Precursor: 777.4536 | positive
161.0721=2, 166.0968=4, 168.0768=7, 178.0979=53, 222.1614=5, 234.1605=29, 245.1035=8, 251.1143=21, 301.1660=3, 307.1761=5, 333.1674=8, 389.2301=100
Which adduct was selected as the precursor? [2M+H]+
Provide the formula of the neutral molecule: C19H28N6O3
For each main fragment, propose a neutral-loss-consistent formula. 389.2301 C19H29N6O3+, 251.1143 C11H15N4O3+, 245.1035 C12H13N4O2+, 234.1605 C13H20N3O+, 178.0979 C9H12N3O+
Equivalents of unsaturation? 9
Substructure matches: lactam, pyrazole, pyrimidine
Resolved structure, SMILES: Cn1cc(C2C(CNc3cc(=O)n(C)c(=O)n3C)CC(=O)N2C(C)(C)C)cn1
Instrument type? Bruker timsTOF Pro 2
Energy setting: 20/40/60 eV combined
CCS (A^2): 268.7
